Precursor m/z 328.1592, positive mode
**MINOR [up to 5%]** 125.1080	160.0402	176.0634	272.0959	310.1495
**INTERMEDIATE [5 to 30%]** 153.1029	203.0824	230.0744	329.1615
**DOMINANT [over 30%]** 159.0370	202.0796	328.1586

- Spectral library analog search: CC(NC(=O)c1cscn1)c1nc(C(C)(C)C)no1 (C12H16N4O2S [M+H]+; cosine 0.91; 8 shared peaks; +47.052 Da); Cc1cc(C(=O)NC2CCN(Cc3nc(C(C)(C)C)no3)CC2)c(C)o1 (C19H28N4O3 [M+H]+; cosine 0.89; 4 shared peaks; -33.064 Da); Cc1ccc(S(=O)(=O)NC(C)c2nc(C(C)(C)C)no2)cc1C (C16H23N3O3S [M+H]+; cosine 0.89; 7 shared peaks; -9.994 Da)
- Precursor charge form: [M+H]+
- Neutral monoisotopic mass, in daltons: 327.1507
- Molecular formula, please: C14H19F2N5O2
- Formula, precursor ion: C14H20F2N5O2+
- Which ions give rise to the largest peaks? 202.0796 C8H10F2N3O+, 159.0370 C6H5F2N2O+
- Elucidated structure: CC(NC(=O)c1cc(C(F)F)n(C)n1)c1nc(C(C)(C)C)no1
- Instrument: Bruker timsTOF Pro 2
- Energy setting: 20 eV
- Collision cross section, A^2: 178.1
